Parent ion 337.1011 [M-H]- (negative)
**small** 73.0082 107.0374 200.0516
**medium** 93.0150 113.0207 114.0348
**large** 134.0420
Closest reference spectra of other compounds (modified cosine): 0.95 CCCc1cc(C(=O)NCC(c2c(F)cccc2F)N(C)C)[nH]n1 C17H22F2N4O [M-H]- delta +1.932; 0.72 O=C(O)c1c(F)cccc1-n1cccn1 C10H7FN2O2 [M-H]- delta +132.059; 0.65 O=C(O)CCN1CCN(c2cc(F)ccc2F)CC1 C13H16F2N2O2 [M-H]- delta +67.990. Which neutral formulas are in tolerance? C8H18ClF3N6O3 (+0.8 ppm), C16H16F2N2O4 (+1.7 ppm), C10H18F4N2O6 (-5.1 ppm), C18H23ClO2S (-7.0 ppm), C11H14F4N6O2 (-9.1 ppm); 80 CHNOPSFCl formulas within 10 ppm. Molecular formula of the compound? C16H16F2N2O4. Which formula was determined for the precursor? C16H15F2N2O4-. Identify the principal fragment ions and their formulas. 113.0207 C6H3F2-, 93.0150 C6H2F-, 73.0082 C6H-. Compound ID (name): 5-{[2-(2,6-difluorophenyl)-2-(dimethylamino)ethyl]carbamoyl}furan-3-carboxylic acid. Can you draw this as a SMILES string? CN(C)C(CNC(=O)c1cc(C(=O)O)co1)c1c(F)cccc1F. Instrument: Bruker timsTOF Pro 2. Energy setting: 60 eV. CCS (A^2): 185.7.
